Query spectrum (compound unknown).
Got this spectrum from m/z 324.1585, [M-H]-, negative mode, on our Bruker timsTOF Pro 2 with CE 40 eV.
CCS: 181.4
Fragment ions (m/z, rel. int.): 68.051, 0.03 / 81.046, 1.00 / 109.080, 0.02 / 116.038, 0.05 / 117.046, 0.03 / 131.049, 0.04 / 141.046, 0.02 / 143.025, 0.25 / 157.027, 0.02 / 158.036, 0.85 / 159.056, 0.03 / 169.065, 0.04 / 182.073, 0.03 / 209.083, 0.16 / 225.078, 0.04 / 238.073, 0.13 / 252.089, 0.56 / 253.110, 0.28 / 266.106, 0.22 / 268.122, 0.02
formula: C16H19N7O
smiles: CCn1nc(C)cc1C(=O)Nc1cccc(-c2nnnn2CC)c1
name: 1-ethyl-N-[3-(1-ethyl-1H-1,2,3,4-tetrazol-5-yl)phenyl]-3-methyl-1H-pyrazole-5-carboxamide
